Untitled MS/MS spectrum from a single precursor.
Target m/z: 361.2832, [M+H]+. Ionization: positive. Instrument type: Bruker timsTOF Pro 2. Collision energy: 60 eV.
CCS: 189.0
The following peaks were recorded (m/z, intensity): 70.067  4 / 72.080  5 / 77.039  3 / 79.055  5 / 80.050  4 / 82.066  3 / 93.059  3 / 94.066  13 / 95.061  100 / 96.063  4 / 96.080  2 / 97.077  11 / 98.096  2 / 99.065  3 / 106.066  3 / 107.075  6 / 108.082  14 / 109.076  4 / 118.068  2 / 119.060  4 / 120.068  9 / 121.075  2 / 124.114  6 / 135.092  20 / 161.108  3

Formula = C18H32N8
Smiles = CCN1CCCC(CN(C)Cc2nnnn2C(C)C)C1c1cnn(C)c1
